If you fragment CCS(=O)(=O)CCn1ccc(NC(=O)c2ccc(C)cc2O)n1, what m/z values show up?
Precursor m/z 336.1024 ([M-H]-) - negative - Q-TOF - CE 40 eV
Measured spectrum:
30-100%:
198.068 [C11H8N3O-] / 216.078 [C11H10N3O2-]
5-30%:
82.041 [C3H4N3-] / 107.050 [C7H7O-] / 108.020 [C4H2N3O-]
0-5%:
172.088 [C10H10N3-]
CCS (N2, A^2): 182.2
